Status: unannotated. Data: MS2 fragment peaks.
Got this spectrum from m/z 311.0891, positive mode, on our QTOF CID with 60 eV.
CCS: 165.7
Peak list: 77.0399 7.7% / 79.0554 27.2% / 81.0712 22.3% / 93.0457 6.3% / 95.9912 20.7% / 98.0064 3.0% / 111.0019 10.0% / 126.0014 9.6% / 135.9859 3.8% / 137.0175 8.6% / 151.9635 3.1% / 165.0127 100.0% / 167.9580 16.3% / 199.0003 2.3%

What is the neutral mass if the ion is [M+H]+? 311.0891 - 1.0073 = 310.0818 Da.
Formula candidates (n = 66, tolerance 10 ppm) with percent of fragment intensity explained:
C14H18N2O2S2 +2.8 ppm, 100%
C10H14F3N4O2P +3.8 ppm, 100%
C9H19ClN6S2 +5.5 ppm, 95%
Equal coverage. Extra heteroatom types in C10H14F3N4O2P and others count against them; C14H18N2O2S2 stands (+2.8 ppm, RDBE 7).
Main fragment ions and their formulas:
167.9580 C6H2NOS2+, loss of C8H17NO
165.0127 C7H5N2OS+, loss of C7H14OS
137.0175 C6H5N2S+, loss of C8H14O2S
81.0712 C6H9+, loss of C8H10N2O2S2
79.0554 C6H7+, loss of C8H12N2O2S2
Structure: COCC1(CSc2nc3ccsc3c(=O)n2C)CCC1 (C14H18N2O2S2).
